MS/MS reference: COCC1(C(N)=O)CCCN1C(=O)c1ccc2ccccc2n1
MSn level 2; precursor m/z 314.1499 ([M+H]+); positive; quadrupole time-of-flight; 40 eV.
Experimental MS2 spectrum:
m/z,Height
128.050,100
209.108,11
156.045,5
241.134,5
146.061,3
254.106,3
237.103,3
269.129,2
CCS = 166.6
